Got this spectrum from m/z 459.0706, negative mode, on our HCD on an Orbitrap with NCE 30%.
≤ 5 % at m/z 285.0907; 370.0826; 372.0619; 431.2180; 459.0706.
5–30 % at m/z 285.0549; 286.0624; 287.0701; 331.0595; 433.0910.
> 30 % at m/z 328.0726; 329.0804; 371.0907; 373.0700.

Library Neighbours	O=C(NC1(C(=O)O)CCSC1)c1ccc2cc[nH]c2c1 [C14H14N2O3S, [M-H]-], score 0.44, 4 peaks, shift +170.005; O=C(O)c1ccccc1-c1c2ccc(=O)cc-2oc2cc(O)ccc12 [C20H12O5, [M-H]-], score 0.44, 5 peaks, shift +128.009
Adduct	[M-H]-
Neutral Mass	460.0794
Candidate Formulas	C14H17F4N4O7P (+1.7 ppm), C25H16O9 (-3.4 ppm), C27H19ClFO2P (-3.6 ppm), C14H21FN2O12S (-4.4 ppm); 213 CHNOPSFCl formulas within 5 ppm
Formula	C25H16O9
Class	Benzopyrans / 1-benzopyrans
Smiles	CC(=O)Oc1ccc2c(c1)Oc1cc(OC(C)=O)ccc1C21OC(=O)c2cc(C(=O)O)ccc21
Name	5-Carboxyfluorescein diacetate
